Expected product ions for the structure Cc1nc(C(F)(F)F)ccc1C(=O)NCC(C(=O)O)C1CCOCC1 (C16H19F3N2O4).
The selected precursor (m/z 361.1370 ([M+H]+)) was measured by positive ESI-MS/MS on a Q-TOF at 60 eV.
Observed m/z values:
188.0320 ... 0.723 = C8H5F3NO+
169.0572 ... 0.131 = C8H7F2N2+
168.0256 ... 0.336 = C8H4F2NO+
160.0372 ... 1.000 = C7H5F3N+
142.0460 ... 0.058 = C7H6F2N+
140.0309 ... 0.459 = C7H4F2N+
113.0198 ... 0.065
110.0403 ... 0.061
Ion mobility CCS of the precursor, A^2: 184.6
